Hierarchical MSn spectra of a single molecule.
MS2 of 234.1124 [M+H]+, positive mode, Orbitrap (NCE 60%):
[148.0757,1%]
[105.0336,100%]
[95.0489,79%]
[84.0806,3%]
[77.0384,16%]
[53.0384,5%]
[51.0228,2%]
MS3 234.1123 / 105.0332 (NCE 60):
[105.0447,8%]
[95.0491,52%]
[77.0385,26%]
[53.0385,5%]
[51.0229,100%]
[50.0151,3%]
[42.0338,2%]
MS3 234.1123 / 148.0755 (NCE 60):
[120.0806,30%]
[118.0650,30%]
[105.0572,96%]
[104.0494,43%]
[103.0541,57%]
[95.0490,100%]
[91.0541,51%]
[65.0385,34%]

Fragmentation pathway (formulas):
C13H16NO3+, minus C6H11NO2 gives C7H5O+
C13H16NO3+, minus C4H6O2 gives C9H10NO+
Formula	C13H15NO3
Smiles	O=C(O)C1CCCN(C(=O)c2ccccc2)C1
